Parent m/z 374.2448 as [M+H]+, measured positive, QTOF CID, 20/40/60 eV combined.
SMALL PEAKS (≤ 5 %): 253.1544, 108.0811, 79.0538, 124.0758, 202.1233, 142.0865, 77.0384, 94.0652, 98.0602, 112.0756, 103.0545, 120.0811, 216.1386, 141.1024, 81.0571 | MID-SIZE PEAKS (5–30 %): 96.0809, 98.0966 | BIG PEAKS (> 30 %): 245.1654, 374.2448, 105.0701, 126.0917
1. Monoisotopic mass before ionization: 373.2365
2. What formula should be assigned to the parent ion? C21H32N3O3+
3. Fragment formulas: 245.1654 C15H21N2O+, 126.0917 C7H12NO+, 105.0701 C8H9+
4. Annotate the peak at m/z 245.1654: C15H21N2O+
5. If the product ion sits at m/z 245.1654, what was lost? C6H11NO2
6. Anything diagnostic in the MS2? 77.0384 = phenyl
7. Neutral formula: C21H31N3O3
8. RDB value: 8
9. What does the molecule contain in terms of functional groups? amide; tertiary amine; benzene ring; piperidine; morpholine
10. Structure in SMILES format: Cc1ccc(CNC(=O)C2CCN(CCC(=O)N3CCOCC3)CC2)cc1
